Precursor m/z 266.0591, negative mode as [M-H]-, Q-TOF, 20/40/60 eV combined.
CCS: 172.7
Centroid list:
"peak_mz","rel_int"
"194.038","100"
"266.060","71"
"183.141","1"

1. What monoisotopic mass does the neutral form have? 267.0662
2. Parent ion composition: C13H13ClNO3-
3. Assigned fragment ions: 194.038 C10H9ClNO-
4. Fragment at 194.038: C10H9ClNO-
5. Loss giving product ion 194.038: C3H4O2
6. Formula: C13H14ClNO3
7. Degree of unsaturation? 7
8. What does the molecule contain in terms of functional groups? carboxylic acid; amide; benzene ring; aryl chloride
9. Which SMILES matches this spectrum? C(=O)(O)CCNC(=O)C1CC1c1ccccc1Cl
